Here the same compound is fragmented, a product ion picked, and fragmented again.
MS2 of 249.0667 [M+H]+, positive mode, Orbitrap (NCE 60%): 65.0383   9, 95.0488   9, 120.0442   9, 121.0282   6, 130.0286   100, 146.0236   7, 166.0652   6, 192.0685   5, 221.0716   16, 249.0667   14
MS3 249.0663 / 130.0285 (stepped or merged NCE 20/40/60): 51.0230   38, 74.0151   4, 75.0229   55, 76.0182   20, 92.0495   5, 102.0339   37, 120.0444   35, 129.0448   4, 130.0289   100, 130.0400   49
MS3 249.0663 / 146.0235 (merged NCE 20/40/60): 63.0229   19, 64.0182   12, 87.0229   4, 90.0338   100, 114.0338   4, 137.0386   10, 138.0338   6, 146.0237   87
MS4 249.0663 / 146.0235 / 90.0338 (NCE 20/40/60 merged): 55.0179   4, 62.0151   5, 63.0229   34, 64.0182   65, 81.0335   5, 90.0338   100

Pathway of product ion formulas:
C15H9N2O2+, minus C7H5NO gives C8H4NO+
Formula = C15H8N2O2
Np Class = Alkaloids > Anthranilic acid alkaloids > Quinazoline alkaloids
Name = Tryptanthrin
Smiles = c12ccccc1c(=O)n1c(n2)C(=O)c2ccccc2-1
Main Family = Brassicaceae
